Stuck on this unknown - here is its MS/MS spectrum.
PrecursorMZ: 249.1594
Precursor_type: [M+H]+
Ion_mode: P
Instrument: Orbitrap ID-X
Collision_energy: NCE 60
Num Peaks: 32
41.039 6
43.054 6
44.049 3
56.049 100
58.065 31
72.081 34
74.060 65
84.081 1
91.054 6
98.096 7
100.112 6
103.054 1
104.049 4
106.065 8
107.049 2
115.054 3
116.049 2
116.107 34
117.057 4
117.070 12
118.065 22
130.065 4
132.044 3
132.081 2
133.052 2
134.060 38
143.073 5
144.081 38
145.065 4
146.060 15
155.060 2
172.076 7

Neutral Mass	248.1525
Precursor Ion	C14H21N2O2+
Fragments	144.081 C10H10N+; 74.060 C3H8NO+; 56.049 C3H6N+
Formula	C14H20N2O2
Class	Indoles
Smiles	CC(C)NCC(O)COc1cccc2[nH]ccc12
Name	pindolol
